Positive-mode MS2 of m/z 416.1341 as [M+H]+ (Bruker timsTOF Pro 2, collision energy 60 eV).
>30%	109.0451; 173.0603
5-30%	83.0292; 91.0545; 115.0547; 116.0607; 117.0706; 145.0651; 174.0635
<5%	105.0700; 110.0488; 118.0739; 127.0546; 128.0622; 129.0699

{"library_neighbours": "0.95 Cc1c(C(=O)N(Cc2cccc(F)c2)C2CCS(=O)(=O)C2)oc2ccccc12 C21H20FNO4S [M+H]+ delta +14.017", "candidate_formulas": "C22H22FNO4S (+3.5 ppm), C9H22ClF4N9OS (-5.9 ppm), C20H22N3O5P (-6.9 ppm), C12H23ClF5N5OS (+8.7 ppm); 172 CHNOPSFCl formulas within 10 ppm", "formula": "C22H22FNO4S", "smiles": "Cc1ccc2oc(C(=O)N(Cc3cccc(F)c3)C3CCS(=O)(=O)C3)c(C)c2c1", "name": "N-(1,1-dioxo-1lambda6-thiolan-3-yl)-N-[(3-fluorophenyl)methyl]-3,5-dimethyl-1-benzofuran-2-carboxamide"}
